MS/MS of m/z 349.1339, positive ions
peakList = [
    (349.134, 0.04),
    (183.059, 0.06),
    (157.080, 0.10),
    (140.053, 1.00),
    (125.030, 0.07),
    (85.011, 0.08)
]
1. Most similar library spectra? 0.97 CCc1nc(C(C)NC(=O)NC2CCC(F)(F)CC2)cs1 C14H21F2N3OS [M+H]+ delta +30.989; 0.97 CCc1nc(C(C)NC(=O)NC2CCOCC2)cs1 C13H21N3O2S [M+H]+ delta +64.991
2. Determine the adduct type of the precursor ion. [M+H]+
3. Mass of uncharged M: 348.1256
4. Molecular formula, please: C16H20N4O3S
5. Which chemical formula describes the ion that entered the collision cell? C16H21N4O3S+
6. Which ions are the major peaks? 157.080 C7H13N2S+, 140.053 C7H10NS+, 125.030 C6H7NS+
7. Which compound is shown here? 3-[1-(2-ethyl-1,3-thiazol-4-yl)ethyl]-1-[2-(4-nitrophenyl)ethyl]urea
8. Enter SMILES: CCc1nc(C(C)NC(=O)NCCc2ccc([N+](=O)[O-])cc2)cs1
9. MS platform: Bruker timsTOF Pro 2
10. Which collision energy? 20/40/60 eV combined
11. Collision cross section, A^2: 170.2
